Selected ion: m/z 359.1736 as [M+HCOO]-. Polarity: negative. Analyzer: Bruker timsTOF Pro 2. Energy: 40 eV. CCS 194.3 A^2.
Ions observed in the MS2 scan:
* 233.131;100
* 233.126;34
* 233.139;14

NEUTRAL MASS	314.1743
FORMULA	C17H22N4O2
RDBE	9
NAME	4-(2,6-dimethylmorpholine-4-carbonyl)-N-[(1H-pyrazol-3-yl)methyl]aniline
SMILES	CC1CN(C(=O)c2ccc(NCc3cc[nH]n3)cc2)CC(C)O1
